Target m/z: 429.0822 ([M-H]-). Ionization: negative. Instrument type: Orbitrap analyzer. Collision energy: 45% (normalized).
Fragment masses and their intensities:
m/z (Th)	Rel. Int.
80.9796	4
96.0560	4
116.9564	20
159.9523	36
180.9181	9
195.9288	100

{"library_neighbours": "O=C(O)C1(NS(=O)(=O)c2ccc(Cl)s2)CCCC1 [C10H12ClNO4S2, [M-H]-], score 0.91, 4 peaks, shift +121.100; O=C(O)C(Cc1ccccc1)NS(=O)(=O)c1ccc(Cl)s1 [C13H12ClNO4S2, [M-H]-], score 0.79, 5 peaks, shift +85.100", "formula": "C17H23ClN4O3S2", "precursor_ion": "C17H22ClN4O3S2-", "smiles": "Cc1cc(NC(=O)C2CCN(S(=O)(=O)c3ccc(Cl)s3)CC2)n(C(C)C)n1"}
